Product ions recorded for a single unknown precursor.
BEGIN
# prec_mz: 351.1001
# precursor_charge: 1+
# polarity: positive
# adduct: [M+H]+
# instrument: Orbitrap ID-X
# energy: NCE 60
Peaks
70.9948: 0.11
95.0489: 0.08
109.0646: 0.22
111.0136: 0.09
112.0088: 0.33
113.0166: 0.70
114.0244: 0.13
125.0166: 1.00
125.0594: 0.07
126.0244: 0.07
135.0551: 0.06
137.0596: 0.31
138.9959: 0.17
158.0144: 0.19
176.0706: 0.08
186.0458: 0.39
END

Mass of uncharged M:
350.0936
Q: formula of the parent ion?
C16H19N2O5S+
The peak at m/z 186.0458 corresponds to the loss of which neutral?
C9H9O3
Molecular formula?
C16H18N2O5S
Calc. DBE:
9
SMILES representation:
CCOC(=O)Cc1csc(NC(=O)COc2ccc(OC)cc2)n1
